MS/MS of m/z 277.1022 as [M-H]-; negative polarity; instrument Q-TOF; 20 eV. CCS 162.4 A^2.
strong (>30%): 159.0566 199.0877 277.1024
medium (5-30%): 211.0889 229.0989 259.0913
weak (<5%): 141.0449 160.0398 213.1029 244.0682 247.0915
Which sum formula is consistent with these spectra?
C14H18N2O2S
SMILES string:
CSC(CO)C(C)NC(=O)c1cccc2cc[nH]c12
